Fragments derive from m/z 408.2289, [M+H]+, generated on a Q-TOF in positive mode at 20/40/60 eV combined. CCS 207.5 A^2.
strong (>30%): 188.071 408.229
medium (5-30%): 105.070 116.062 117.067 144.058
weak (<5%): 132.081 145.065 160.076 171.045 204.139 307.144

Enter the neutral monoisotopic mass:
407.2209
Precursor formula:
C24H30N3O3+
Formula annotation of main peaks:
307.144 C19H19N2O2+; 204.139 C13H18NO+; 188.071 C11H10NO2+; 116.062 C9H8+; 105.070 C8H9+
What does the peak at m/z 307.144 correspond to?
C19H19N2O2+
Precursor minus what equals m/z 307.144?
C5H11NO
Suggest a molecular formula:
C24H29N3O3
Determine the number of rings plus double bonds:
12
Which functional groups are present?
amide, lactam, alcohol, tertiary amine, benzene ring, piperidine
Assigned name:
N-({2-[(4-hydroxypiperidin-1-yl)methyl]phenyl}methyl)-2-oxo-2,3,4,5-tetrahydro-1H-1-benzazepine-7-carboxamide
Canonical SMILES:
O=C1CCCc2cc(C(=O)NCc3ccccc3CN3CCC(O)CC3)ccc2N1
